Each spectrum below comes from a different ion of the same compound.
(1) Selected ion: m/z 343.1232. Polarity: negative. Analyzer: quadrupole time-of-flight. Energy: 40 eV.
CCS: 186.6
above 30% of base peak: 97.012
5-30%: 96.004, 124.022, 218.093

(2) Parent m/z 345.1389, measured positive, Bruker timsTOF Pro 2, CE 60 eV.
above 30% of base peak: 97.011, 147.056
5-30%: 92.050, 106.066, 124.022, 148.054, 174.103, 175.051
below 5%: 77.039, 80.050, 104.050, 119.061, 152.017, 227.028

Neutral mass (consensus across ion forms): 344.1305 from 343.1232 as [M-H]-; 344.1316 from 345.1389 as [M+H]+
1. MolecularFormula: C17H20N4O2S
2. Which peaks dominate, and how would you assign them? from the [M+H]+ precursor, 175.051 C9H7N2O2+, 174.103 C10H12N3+, 147.056 C8H7N2O+, 124.022 C6H6NS+, 106.066 C7H8N+
3. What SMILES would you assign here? CN(C)Cc1ccc(C(N)=O)cc1NC(=O)c1scnc1C1CC1
4. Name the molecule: N-{5-carbamoyl-2-[(dimethylamino)methyl]phenyl}-4-cyclopropyl-1,3-thiazole-5-carboxamide
